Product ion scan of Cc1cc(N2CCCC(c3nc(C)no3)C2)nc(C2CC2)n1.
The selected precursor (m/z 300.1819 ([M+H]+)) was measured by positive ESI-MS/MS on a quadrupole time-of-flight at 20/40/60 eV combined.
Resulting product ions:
large, >30%: m/z 300.183
medium, 5-30%: m/z 216.150; 162.103; 188.119; 133.077; 244.147; 243.161; 151.087; 176.119
small, <5%: m/z 259.156; 174.103; 202.134
